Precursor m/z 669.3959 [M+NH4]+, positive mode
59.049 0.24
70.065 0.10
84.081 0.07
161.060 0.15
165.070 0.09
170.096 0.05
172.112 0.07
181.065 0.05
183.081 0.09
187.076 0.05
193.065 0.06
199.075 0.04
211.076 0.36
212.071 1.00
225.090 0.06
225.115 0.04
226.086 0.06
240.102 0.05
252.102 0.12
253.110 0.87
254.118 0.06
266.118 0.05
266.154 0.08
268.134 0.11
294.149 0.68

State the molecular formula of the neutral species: C34H53NO11
What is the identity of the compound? Naloxegol
What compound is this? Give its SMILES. C=CCN1CCC23c4c5ccc(O)c4OC2C(OCCOCCOCCOCCOCCOCCOCCOC)CCC3(O)C1C5
Instrument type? Orbitrap ID-X
Collision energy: NCE 60%
